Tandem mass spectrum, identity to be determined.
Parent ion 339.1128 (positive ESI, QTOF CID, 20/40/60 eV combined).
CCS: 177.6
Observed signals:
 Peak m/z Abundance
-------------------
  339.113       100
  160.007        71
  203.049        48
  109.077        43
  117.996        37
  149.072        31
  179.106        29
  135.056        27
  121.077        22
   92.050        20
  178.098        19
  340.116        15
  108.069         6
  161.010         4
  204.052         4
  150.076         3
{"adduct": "[M+H]+", "formula": "C14H18N4O4S", "name": "2-(N-methyl-3,5-dimethyl-1,2-oxazole-4-sulfonamido)-N-(5-methylpyridin-2-yl)acetamide", "smiles": "Cc1ccc(NC(=O)CN(C)S(=O)(=O)c2c(C)noc2C)nc1"}
